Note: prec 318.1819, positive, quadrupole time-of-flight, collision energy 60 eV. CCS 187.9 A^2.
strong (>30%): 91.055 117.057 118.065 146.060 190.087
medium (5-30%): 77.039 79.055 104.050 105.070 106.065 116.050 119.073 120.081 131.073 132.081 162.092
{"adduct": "[M+H]+", "neutral_mass": "317.1739", "precursor_ion": "C17H24N3O3+", "fragments": "190.087 C11H12NO2+, 146.060 C9H8NO+, 117.057 C8H7N+", "diagnostic_ions": "77.039 = phenyl", "formula": "C17H23N3O3", "rdbe": "8", "groups": "amide; lactam; aniline nitrogen; benzene ring; morpholine", "smiles": "O=C(NC1CCCCNC1=O)c1ccc(N2CCOCC2)cc1"}
